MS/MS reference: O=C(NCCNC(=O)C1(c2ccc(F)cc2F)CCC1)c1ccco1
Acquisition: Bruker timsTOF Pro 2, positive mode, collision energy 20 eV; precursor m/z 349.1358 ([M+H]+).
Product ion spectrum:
   Ion m/z  Rel. Int. annotation
   137.071         41   C7H9N2O+
   138.055         44   C7H8NO2+
   139.036          2    C8H5F2+
   155.082         14 C7H11N2O2+
   167.067        100   C10H9F2+
   237.120          4 C13H15F2N2+
   238.104         19 C13H14F2NO+
   331.126          3 C18H17F2N2O2+
   349.136         63 C18H19F2N2O3+
CCS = 180.6
